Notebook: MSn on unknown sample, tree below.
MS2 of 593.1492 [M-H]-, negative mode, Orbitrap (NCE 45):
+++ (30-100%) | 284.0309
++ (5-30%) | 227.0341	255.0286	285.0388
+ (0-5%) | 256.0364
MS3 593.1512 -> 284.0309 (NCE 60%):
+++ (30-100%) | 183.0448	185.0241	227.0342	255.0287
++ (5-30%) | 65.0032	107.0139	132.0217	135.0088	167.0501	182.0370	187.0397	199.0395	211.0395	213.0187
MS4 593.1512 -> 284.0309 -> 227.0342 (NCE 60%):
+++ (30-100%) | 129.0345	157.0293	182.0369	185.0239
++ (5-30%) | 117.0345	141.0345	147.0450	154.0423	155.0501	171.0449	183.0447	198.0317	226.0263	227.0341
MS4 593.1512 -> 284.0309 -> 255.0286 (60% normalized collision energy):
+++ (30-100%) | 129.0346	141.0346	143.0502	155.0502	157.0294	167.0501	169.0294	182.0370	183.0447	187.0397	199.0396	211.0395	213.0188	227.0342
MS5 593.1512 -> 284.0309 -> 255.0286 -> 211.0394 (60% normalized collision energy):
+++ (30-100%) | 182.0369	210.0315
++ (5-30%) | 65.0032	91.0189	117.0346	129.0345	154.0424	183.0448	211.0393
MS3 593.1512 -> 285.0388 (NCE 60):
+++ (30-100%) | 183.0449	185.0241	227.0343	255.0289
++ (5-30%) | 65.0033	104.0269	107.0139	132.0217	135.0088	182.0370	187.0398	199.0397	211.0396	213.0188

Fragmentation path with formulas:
C27H29O15- -(C12H21O9)-> C15H8O6- -(CHO)-> C14H7O5- -(CO2)-> C13H7O3-
C27H29O15- -(C12H20O9)-> C15H9O6-
Formula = C27H30O15
Np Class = Shikimates and Phenylpropanoids > Flavonoids > Flavonols
Smiles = c1(-c2oc3cc(OC4OC(CO)C(O)C(O)C4OC4OC(C)C(O)C(O)C4O)cc(O)c3c(=O)c2O)ccc(O)cc1
Name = kaempferol-7-O-hexosyl(1-2)deoxyhexoside
